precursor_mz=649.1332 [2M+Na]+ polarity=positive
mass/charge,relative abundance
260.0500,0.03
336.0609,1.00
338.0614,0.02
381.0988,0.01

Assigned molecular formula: C14H16ClNO5. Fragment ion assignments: 336.0609 C14H16ClNNaO5+. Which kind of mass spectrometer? Bruker timsTOF Pro 2. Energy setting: 20/40/60 eV combined. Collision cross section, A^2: 291.9.
